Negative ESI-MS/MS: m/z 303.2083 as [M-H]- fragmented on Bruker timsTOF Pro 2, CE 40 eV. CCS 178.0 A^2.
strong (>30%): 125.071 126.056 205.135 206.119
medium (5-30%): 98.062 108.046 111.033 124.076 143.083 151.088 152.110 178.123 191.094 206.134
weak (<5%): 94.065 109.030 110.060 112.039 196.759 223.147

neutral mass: 304.2151
formula: C18H28N2O2
fragments: 206.119 C12H16NO2-; 205.135 C12H17N2O-; 126.056 C6H8NO2-; 125.071 C6H9N2O-; 98.062 C5H8NO-
smiles: CC(C(=O)NC1C=CCCC1)C(C)C(=O)NC1C=CCCC1
